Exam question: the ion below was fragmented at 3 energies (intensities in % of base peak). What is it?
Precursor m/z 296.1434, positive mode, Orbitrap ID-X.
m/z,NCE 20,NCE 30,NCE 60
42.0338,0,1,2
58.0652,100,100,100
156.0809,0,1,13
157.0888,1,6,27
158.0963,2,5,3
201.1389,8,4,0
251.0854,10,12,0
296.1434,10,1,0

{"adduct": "[M+H]+", "fragments": "251.0854 C12H15N2O2S+; 157.0888 C11H11N+; 156.0809 C11H10N+; 58.0652 C3H8N+", "formula": "C14H21N3O2S", "smiles": "CNS(=O)(=O)Cc1ccc2[nH]cc(CCN(C)C)c2c1", "name": "sumatriptan"}
